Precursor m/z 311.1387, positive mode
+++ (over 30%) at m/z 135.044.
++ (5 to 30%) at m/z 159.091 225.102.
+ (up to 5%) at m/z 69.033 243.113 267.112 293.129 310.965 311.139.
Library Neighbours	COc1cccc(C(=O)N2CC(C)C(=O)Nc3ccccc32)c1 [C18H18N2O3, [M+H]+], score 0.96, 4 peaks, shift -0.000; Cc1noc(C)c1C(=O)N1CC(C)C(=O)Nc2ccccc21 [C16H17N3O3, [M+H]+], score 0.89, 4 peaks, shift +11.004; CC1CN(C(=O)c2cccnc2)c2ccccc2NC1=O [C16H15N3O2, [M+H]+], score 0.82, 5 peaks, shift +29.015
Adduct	[M+H]+
Formula	C18H18N2O3
Precursor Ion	C18H19N2O3+
Diagnostic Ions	135.044 = methylenedioxybenzyl or methoxybenzoyl
Groups	amide, lactam, methoxy, benzene ring
Smiles	COc1cccc(C(=O)N2c3ccccc3NC(=O)CC2C)c1
Instrument	Orbitrap ID-X
Collision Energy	NCE 20
